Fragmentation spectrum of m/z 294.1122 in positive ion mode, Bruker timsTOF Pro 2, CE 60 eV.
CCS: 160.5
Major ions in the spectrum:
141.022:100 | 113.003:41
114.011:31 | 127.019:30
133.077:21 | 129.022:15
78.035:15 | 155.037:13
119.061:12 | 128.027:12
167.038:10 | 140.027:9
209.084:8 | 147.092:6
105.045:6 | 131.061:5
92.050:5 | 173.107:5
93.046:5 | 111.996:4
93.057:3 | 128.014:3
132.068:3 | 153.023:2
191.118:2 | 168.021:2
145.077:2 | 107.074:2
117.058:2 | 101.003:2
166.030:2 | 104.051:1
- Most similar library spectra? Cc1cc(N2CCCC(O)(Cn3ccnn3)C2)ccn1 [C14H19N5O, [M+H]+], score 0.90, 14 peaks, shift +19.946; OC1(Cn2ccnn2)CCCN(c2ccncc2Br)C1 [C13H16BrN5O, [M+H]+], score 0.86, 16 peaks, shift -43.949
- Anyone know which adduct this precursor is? [M+H]+
- Candidate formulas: C10H16F5NO3 (-0.4 ppm), C13H16ClN5O (+2.0 ppm), C11H20FN3OS2 (+5.9 ppm), C10H19F4NO2S (-8.0 ppm), C9H20N5O2PS (-8.9 ppm); 35 CHNOPSFCl formulas within 10 ppm
- Best-fit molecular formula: C13H16ClN5O
- Label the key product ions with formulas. 141.022 C6H6ClN2+, 133.077 C8H9N2+, 114.011 C5H5ClN+
- Annotation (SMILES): OC1(Cn2ccnn2)CCCN(c2ccncc2Cl)C1
